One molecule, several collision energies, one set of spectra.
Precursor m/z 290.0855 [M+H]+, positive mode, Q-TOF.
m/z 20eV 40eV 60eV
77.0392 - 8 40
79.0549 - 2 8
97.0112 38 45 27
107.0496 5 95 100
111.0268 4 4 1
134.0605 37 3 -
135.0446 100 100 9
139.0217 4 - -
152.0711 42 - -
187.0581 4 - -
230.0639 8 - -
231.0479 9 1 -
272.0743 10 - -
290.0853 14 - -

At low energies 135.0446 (C8H7O2+) dominates the spectrum; 107.0496 (C7H7O+) does so at high energies.
Question: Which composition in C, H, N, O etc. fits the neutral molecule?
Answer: C15H15NO3S
Question: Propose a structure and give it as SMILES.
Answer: C(=O)(CCc1cccs1)NCc1ccc(C(=O)O)cc1
